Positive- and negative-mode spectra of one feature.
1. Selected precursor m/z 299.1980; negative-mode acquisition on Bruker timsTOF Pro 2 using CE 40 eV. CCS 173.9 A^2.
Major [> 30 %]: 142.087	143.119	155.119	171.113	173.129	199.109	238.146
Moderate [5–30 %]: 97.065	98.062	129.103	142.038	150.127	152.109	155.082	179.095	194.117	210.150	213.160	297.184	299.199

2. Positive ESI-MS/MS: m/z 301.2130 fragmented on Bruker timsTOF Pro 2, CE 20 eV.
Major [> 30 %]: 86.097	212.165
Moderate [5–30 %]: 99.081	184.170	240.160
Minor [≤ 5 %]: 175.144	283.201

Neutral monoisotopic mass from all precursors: 300.2053 from 299.1980 as [M-H]-; 300.2057 from 301.2130 as [M+H]+.
1. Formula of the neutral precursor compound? C15H28N2O4
2. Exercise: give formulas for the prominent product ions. from the [M+H]+ precursor, 240.160 C13H22NO3+, 212.165 C12H22NO2+, 184.170 C11H22NO+, 99.081 C6H11O+, 86.097 C5H12N+
3. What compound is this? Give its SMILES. CC(C)CC(NC(=O)C1OC(C)CC1C)C(=O)NCCO
4. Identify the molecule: (2S)-2-[(3,5-dimethyloxolan-2-yl)formamido]-N-(2-hydroxyethyl)-4-methylpentanamide
